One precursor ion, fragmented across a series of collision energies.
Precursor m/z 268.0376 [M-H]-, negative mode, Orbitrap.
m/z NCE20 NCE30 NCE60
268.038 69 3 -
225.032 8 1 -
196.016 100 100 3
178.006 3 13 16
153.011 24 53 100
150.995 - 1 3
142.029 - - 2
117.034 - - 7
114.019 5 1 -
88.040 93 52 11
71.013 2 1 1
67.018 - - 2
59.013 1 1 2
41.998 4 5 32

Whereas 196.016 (C9H7ClNO2-) is the most intense fragment under gentle conditions, 153.011 (C8H6ClO-) prevails under harsh ones.
Molecular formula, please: C12H12ClNO4. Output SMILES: OC(=O)CCNC(=O)C1Cc2cc(Cl)ccc2O1.
